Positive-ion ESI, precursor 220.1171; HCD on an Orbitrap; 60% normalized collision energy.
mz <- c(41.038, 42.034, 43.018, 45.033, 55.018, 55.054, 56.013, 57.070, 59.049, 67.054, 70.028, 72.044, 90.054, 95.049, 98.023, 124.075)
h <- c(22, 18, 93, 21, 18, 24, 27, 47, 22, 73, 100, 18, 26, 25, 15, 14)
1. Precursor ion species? [M+H]+
2. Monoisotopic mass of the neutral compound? 219.1107
3. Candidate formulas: C10H18FNOS (+2.3 ppm), C9H17NO5 (-3.9 ppm), C5H13F4N5 (-4.0 ppm)
4. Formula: C9H17NO5
5. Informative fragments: 57.070 = butyl cation
6. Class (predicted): Alcohols and polyols
7. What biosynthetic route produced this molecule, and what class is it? Amino acids and Peptides; Small peptides
8. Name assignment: pantothenic acid
9. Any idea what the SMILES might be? CC(C)(CO)C(O)C(=O)NCCC(=O)O
